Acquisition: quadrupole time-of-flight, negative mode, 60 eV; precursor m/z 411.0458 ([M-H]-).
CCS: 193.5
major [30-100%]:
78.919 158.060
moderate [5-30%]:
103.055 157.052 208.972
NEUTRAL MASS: 412.0535
FORMULA: C19H17BrN4O2
PRECURSOR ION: C19H16BrN4O2-
FRAGMENTS: 208.972 C8H6BrN2-; 158.060 C10H8NO-; 103.055 C8H7-; 78.919 Br-
SMILES: Cc1nc2ccc(Br)cn2c1C(=O)NC(C)c1ccc2c(c1)CC(=O)N2
